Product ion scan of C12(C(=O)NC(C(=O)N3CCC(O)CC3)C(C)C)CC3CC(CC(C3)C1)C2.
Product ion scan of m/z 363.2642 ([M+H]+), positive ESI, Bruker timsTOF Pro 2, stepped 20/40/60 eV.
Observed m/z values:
tall (over 30%): 135.1170 [C10H15+], 102.0914 [C5H12NO+]. medium (5 to 30%): 262.1803 [C16H24NO2+], 234.1853 [C15H24NO+], 84.0804 [C5H10N+]. short (up to 5%): 363.2655 [C21H35N2O3+], 163.1124 [C11H15O+].
